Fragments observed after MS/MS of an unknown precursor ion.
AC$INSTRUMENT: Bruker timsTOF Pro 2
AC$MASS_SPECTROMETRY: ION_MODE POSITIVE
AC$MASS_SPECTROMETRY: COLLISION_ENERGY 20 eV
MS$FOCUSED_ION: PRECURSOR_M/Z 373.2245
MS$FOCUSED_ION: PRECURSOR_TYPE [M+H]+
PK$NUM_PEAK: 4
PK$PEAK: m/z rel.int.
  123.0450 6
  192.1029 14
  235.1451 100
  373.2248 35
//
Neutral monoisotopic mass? 372.2161. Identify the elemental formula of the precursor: C20H29N4O3+. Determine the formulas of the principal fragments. 235.1451 C13H19N2O2+, 192.1029 C11H14NO2+, 123.0450 C7H7O2+. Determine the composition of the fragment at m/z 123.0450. C7H7O2+. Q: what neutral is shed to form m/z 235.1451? C7H10N2O. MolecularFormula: C20H28N4O3. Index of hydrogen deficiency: 9. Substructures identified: amide; tertiary amine; piperidine; furan. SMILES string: Cc1oc(C)cc1C(=O)NC1CCN(Cc2nc(C3CCCC3)no2)CC1.
